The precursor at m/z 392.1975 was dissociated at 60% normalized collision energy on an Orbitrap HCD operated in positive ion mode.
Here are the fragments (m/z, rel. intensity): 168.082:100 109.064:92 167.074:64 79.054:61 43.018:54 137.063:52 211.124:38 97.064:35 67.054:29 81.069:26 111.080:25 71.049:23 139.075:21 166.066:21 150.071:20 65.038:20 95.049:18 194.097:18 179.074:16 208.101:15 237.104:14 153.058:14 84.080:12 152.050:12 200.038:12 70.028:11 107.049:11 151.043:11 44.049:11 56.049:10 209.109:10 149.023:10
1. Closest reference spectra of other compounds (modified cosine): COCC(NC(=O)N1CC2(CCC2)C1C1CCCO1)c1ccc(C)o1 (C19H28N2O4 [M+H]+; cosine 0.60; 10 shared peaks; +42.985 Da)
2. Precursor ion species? [M+H]+
3. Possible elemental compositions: C20H26FN3O4 (-1.3 ppm), C20H32ClF2NS (-2.5 ppm), C18H26ClN7O (+3.8 ppm); 42 CHNOPSFCl formulas within 5 ppm
4. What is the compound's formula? C20H26FN3O4
5. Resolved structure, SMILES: COCC(NC(=O)N1CCN(c2ccc(F)c(OC)c2)CC1)c1ccc(C)o1
